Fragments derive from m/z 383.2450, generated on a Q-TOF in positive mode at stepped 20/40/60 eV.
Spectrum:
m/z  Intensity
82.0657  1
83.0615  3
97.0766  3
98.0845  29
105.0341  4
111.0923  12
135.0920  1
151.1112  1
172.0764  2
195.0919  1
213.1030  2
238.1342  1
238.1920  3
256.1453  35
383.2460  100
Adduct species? [M+H]+. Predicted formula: C22H30N4O2. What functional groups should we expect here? amide, tertiary amine, benzene ring, piperazine. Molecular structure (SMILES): O=C(CN1CCN(Cc2cc(-c3ccccc3)on2)CC1)N1CCCCCC1.
